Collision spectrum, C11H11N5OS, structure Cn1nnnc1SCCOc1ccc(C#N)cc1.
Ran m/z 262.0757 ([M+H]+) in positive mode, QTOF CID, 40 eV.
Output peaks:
weak (≤ 5 %): m/z 103.055 [C8H7+]
medium (5–30 %): m/z 75.023 [C6H3+] 86.006 101.039 [C8H5+] 117.057 [C8H7N+] 119.050 [C8H7O+] 120.046 122.006 130.041 150.002
strong (> 30 %): m/z 91.055 [C7H7+] 102.034 [C7H4N+] 116.050 [C8H6N+] 118.065 [C8H8N+] 128.050 [C9H6N+] 146.061 [C9H8NO+]
Ion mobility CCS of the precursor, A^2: 162.5
